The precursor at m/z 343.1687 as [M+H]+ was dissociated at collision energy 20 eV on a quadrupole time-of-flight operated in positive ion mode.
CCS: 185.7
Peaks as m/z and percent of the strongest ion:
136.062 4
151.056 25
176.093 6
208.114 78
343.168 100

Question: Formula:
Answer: C17H19FN6O
Question: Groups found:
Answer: amide, benzene ring, imidazole, pyrimidine, aryl fluoride
Question: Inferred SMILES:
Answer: C(=O)(NCCCn1cnc2c(N)ncnc21)c1cc(C)c(F)c(C)c1
